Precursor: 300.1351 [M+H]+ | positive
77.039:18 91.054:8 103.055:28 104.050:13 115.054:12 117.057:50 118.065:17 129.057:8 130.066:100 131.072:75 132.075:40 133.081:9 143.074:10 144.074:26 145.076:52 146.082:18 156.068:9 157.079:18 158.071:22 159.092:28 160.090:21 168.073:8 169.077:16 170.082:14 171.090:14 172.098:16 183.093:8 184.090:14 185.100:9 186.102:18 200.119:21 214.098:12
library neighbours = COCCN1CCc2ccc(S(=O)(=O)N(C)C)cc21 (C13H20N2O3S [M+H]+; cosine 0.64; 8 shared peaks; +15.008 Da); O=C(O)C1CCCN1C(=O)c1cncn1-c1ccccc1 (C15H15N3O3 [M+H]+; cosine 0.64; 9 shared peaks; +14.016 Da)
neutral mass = 299.1270
formula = C16H17N3O3
precursor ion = C16H18N3O3+
diagnostic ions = 77.039 = phenyl
smiles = c1c(C)nn(-c2cccc(N3CC(C(=O)O)CC3=O)c2)c1C
name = 1-[3-(3,5-dimethyl-1H-pyrazol-1-yl)phenyl]-5-oxopyrrolidine-3-carboxylic acid
instrument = Bruker timsTOF Pro 2
collision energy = 60 eV
ccs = 173.7
